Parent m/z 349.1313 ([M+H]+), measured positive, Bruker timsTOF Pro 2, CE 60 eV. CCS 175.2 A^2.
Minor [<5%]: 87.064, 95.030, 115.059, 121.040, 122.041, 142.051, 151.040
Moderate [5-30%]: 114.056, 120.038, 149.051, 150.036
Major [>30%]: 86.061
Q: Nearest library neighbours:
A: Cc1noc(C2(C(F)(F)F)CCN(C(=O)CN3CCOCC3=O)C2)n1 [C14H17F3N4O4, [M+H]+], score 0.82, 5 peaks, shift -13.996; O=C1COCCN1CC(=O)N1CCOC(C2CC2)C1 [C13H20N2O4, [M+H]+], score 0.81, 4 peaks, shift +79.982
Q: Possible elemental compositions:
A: C13H18F2N4O5 (-1.4 ppm), C16H17FN4O4 (+1.8 ppm), C13H24ClF3N2OS (-2.8 ppm); 87 CHNOPSFCl formulas within 10 ppm
Q: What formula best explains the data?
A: C16H17FN4O4
Q: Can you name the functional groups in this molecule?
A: amide; lactam; benzene ring; morpholine; aryl fluoride
Q: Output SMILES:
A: Cc1nc(C(NC(=O)CN2CCOCC2=O)c2ccccc2F)no1
Q: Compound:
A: N-[(2-fluorophenyl)(5-methyl-1,2,4-oxadiazol-3-yl)methyl]-2-(3-oxomorpholin-4-yl)acetamide
